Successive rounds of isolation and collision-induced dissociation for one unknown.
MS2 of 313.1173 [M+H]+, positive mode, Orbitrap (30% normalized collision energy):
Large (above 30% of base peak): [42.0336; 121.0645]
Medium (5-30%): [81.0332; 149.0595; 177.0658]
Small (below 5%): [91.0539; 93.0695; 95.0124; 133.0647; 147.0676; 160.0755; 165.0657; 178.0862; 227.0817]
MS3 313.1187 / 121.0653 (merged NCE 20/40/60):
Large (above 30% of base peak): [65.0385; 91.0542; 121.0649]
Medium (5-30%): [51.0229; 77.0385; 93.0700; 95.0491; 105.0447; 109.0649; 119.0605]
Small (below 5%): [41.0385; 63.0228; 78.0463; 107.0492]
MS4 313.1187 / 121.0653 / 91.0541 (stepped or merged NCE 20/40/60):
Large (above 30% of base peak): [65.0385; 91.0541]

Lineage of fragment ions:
C17H17N2O4+, minus C9H8N2O3 gives C8H9O+, minus CH2O gives C7H7+
{"formula": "C17H16N2O4", "smiles": "Cc1ccccc1OCC(=O)NCc1cc(-c2ccco2)on1"}
